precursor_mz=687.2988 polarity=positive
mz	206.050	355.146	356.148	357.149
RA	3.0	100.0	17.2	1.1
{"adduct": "[2M+Na]+", "formula": "C18H24N2O2S", "instrument": "Bruker timsTOF Pro 2", "collision_energy": "60 eV", "ccs": "278.9"}
